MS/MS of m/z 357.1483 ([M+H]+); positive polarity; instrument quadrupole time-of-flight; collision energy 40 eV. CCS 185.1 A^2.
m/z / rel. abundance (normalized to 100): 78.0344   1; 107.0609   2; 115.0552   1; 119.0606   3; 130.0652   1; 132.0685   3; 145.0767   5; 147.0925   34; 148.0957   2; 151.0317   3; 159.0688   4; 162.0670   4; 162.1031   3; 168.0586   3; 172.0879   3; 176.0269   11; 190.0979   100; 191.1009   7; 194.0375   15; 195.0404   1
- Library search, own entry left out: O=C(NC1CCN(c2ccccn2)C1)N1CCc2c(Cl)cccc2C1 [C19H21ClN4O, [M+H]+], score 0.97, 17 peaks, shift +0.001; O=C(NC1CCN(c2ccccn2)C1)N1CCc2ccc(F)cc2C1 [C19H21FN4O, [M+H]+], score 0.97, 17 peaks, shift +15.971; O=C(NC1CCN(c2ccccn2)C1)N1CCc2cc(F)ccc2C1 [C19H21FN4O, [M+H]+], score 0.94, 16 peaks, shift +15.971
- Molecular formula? C19H21ClN4O
- Give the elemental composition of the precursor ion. C19H22ClN4O+
- Major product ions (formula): 194.0375 C10H9ClNO+, 190.0979 C10H12N3O+, 147.0925 C9H11N2+
- Connectivity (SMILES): c1cc2c(cc1Cl)CN(C(=O)NC1CCN(c3ccccn3)C1)CC2
